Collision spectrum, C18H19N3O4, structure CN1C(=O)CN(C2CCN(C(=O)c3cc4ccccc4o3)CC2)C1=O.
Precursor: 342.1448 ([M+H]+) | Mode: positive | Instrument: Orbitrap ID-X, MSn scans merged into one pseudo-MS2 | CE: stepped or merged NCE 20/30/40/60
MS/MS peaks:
• (342.1444,43) (C18H20N3O4+)
• (242.1135,3)
• (228.1020,31) (C14H14NO2+)
• (224.1030,8) (C10H14N3O3+)
• (196.0717,3) (C8H10N3O3+)
• (174.0550,3) (C10H8NO2+)
• (153.0657,6) (C7H9N2O2+)
• (145.0282,98) (C9H5O2+)
• (115.0501,2) (C4H7N2O2+)
• (110.0599,3) (C6H8NO+)
• (89.0384,100) (C7H5+)
• (68.0493,3) (C4H6N+)
• (67.0541,5) (C5H7+)
• (63.0228,19) (C5H3+)
